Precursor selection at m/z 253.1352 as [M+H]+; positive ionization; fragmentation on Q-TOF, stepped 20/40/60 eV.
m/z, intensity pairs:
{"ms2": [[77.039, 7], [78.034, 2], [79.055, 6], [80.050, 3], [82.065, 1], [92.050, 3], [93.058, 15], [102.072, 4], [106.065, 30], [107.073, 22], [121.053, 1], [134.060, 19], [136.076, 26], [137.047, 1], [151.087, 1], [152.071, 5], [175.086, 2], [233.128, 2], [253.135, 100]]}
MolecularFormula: C13H17FN2O2
Exam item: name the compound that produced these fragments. [(2S,4S)-1-(5-ethylpyridine-3-carbonyl)-4-fluoropyrrolidin-2-yl]methanol
Can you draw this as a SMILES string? c1ncc(C(=O)N2CC(F)CC2CO)cc1CC
